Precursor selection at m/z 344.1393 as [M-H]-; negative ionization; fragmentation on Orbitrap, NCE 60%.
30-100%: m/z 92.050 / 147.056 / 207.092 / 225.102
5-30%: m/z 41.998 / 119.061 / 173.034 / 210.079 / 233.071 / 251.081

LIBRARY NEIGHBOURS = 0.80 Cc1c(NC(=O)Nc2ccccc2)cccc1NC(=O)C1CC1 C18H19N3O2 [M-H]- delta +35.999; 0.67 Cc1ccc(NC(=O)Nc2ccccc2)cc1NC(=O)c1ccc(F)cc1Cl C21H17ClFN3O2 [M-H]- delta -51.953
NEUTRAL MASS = 345.1477
FORMULA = C21H19N3O2
PRECURSOR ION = C21H18N3O2-
SMILES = Cc1cc(NC(=O)Nc2ccccc2)ccc1NC(=O)c1ccccc1
